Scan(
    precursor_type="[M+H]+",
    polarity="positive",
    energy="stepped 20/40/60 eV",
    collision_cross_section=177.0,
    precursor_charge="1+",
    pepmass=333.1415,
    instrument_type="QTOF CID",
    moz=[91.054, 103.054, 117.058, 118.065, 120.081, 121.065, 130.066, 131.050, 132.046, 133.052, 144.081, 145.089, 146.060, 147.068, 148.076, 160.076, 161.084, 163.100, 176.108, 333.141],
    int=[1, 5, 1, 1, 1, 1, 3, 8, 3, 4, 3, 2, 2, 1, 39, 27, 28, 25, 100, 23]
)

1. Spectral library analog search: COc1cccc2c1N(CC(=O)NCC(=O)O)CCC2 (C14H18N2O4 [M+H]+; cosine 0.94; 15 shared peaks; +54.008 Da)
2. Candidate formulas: C18H18F2N2O2 (+1.8 ppm), C12H20F4N2O4 (-5.1 ppm), C9H20N10S2 (+8.6 ppm), C16H26FO2PS (-9.9 ppm); 62 CHNOPSFCl formulas within 10 ppm
3. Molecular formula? C18H18F2N2O2
4. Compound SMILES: COc1cccc2c1N(CC(=O)Nc1cc(F)cc(F)c1)CCC2
5. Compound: N-(3,5-difluorophenyl)-2-(8-methoxy-1,2,3,4-tetrahydroquinolin-1-yl)acetamide
